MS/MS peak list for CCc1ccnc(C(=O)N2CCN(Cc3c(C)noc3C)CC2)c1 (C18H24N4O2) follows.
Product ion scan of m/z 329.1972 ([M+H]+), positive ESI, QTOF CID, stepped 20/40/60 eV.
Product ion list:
Ion m/z  Abund  Annotation
329.1978  100  C18H25N4O2+
220.1451  999  C12H18N3O+
218.1298  27  C12H16N3O+
202.1343  56  C12H16N3+
177.1028  399  C10H13N2O+
134.0605  32  C8H8NO+
133.0766  92  C8H9N2+
110.0605  399  C6H8NO+
106.0656  214  C7H8N+
68.0503  156  C4H6N+
